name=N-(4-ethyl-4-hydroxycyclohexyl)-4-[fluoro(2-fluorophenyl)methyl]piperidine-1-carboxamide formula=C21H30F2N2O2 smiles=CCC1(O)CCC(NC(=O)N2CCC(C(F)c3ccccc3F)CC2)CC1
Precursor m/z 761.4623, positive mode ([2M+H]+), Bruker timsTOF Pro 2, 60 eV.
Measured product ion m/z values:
109.045 2
175.092 5
192.119 100
218.098 4
235.125 9
343.218 3
Collision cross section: 289.0
